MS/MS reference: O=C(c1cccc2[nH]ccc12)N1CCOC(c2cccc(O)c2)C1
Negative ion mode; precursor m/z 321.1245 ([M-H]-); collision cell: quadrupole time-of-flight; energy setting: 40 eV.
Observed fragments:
135.045	100
116.050	70
321.126	59
185.072	52
160.040	48
115.043	47
155.061	35
178.087	33
121.029	26
148.077	21
160.077	15
203.082	13
